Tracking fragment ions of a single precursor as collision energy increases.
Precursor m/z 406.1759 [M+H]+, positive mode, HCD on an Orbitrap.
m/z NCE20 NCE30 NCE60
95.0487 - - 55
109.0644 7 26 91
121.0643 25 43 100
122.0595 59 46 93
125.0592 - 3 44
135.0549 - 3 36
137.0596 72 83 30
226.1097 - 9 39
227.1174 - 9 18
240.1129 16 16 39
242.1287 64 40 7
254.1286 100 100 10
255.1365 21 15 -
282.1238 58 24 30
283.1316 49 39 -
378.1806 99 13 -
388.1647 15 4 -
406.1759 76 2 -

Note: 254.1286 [C15H16N3O+] is the top peak at low CE, replaced by 121.0643 [C8H9O+] once the energy is high.
Fragments: 388.1647 C23H22N3O3+; 378.1806 C22H24N3O3+; 282.1238 C16H16N3O2+; 254.1286 C15H16N3O+; 242.1287 C14H16N3O+; 240.1129 C14H14N3O+; 227.1174 C14H15N2O+; 226.1097 C14H14N2O+
Formula: C23H23N3O4
Smiles: O=C(COc1ccc(OC)cc1)Nc1c(C#N)c(C)c(C)n1-c1ccc(OC)cc1
